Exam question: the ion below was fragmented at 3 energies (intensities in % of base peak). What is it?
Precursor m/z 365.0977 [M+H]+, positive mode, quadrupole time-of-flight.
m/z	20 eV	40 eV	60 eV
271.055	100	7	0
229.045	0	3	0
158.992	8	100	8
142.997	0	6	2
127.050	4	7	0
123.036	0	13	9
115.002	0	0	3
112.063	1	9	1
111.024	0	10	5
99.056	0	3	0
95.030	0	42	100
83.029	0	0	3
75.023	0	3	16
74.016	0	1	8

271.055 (C11H12FN2O3S+) is most intense at low collision energy but is overtaken by 95.030 (C6H4F+) at high collision energy.
Question: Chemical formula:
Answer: C17H17FN2O4S
Question: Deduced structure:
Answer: O=S(=O)(c1ccccc1F)N1CCN(C(=O)Oc2ccccc2)CC1
